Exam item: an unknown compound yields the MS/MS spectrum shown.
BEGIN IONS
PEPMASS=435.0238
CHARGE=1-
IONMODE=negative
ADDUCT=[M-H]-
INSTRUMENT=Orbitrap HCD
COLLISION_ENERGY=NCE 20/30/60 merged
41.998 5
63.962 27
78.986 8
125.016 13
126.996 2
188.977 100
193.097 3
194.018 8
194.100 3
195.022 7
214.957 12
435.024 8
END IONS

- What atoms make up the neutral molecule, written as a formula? C19H17ClN2O4S2
- Give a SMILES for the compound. CCOc1ccc(-c2csc(NC(=O)CS(=O)(=O)c3ccc(Cl)cc3)n2)cc1
